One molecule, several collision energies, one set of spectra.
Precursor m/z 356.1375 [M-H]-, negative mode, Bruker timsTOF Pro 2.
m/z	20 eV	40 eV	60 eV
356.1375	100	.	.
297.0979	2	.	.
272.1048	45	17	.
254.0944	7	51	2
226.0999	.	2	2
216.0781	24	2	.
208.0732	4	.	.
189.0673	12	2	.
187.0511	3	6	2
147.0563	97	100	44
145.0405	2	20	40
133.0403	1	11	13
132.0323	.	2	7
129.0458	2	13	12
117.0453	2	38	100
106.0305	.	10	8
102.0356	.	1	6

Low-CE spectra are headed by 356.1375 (C17H18N5O4-); high-CE spectra are headed by 117.0453 (C7H5N2-).
formula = C17H19N5O4
smiles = Cc1noc(C2CC(O)CN2CC(=O)N2CC(=O)Nc3ccccc32)n1
